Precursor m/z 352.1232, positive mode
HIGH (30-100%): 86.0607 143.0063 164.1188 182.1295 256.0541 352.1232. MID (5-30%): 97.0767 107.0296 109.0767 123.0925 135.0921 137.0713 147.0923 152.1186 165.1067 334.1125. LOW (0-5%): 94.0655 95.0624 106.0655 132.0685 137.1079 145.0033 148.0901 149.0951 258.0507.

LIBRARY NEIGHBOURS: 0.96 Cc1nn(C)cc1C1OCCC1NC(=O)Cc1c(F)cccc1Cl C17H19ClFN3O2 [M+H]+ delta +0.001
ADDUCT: [M+H]+
CANDIDATE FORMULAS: C17H19ClFN3O2 (+2.7 ppm), C9H24Cl2FN7S (-4.5 ppm), C8H23Cl2N7O4 (-8.4 ppm), C10H24ClF2N5S2 (+8.4 ppm); 78 CHNOPSFCl formulas within 10 ppm
FORMULA: C17H19ClFN3O2
FRAGMENTS: 256.0541 C12H12ClFNO2+; 152.1186 C8H14N3+; 143.0063 C7H5ClF+; 97.0767 C5H9N2+; 86.0607 C4H8NO+
SMILES: Cc1nn(C)cc1C1OCCC1NC(=O)Cc1cccc(Cl)c1F
INSTRUMENT: Bruker timsTOF Pro 2
COLLISION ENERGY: stepped 20/40/60 eV
CCS: 176.3
